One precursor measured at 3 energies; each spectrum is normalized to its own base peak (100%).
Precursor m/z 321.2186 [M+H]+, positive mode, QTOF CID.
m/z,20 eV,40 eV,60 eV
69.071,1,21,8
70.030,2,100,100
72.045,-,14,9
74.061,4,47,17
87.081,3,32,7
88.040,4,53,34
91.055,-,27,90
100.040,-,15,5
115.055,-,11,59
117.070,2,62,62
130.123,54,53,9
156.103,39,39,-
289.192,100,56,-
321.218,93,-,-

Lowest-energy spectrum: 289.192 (C17H25N2O2+) on top. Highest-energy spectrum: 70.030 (C3H4NO+) on top.
{"formula": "C18H28N2O3", "smiles": "COCC(Cc1ccccc1)NC(=O)N1CCOC(C(C)C)C1", "name": "N-(1-methoxy-3-phenylpropan-2-yl)-2-(propan-2-yl)morpholine-4-carboxamide"}
